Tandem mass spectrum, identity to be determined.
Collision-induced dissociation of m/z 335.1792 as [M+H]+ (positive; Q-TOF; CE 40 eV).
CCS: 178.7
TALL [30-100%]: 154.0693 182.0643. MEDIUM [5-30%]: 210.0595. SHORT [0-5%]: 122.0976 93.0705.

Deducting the [M+H]+ adduct from the precursor gives 335.1792 - 1.0073 = 334.1719 Da.
Taking C18H26N2O2S from the 39 candidates at 10 ppm (+1.3 ppm error, RDBE 7).
MS2 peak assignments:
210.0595 C10H12NO2S+, loss of C8H15N
182.0643 C9H12NOS+, loss of C9H15NO
154.0693 C8H12NS+, loss of C10H15NO2
Conclusion: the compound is CC(C1CC1)N(C(=O)Cn1c2c(sc1=O)CCCCC2)C1CC1, formula C18H26N2O2S.
